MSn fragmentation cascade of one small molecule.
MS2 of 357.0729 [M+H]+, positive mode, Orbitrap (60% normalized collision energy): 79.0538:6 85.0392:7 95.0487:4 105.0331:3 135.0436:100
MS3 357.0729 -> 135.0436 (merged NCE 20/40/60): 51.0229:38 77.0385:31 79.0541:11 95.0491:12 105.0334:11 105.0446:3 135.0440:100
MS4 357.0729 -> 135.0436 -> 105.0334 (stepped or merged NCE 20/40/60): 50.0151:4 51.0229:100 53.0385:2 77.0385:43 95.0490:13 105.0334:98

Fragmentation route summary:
C18H17N2O2S2+ -(C10H10N2S2)-> C8H7O2+ -(CH2O)-> C7H5O+
1. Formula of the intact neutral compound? C18H16N2O2S2
2. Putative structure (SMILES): c1nc(SCc2ccc3c(c2)OCO3)c2c3c(sc2n1)CCCC3
